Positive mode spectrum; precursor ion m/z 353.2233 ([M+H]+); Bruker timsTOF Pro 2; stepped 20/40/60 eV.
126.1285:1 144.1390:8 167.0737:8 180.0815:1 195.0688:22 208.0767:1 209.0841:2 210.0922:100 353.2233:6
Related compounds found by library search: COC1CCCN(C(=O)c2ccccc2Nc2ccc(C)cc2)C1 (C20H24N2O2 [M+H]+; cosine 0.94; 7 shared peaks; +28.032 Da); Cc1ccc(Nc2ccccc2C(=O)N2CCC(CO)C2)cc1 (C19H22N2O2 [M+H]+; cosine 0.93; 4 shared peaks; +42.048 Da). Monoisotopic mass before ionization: 352.2151. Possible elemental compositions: C20H33O3P (-2.0 ppm), C13H30FN6O2P (+2.4 ppm), C21H33ClO2 (-2.5 ppm), C22H28N2O2 (+2.7 ppm), C19H32N2O2S (-6.9 ppm); 30 CHNOPSFCl formulas within 10 ppm. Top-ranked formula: C22H28N2O2. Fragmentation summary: 210.0922 C14H12NO+, 195.0688 C13H9NO+, 167.0737 C12H9N+, 144.1390 C8H18NO+. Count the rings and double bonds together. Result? 10. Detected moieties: amide; alcohol; aniline nitrogen; benzene ring; pyrrolidine. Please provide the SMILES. C1CN(C(=O)c2ccccc2Nc2ccc(C)cc2)CC1(CO)CCC.
